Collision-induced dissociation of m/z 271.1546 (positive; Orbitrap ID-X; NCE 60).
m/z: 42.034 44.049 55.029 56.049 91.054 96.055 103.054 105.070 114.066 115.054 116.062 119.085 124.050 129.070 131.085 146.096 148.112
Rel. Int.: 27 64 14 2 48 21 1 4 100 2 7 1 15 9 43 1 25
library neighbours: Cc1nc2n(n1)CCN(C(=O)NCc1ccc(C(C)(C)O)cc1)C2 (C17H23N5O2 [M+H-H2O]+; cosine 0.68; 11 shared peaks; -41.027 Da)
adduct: [M+H]+
formula: C15H18N4O
fragments: 148.112 C10H14N+; 131.085 C10H11+; 91.054 C7H7+; 44.049 C2H6N+; 42.034 C2H4N+
groups: amide, benzene ring
smiles: Cc1nc(CC(=O)N2Cc3ccccc3CC2C)n[nH]1
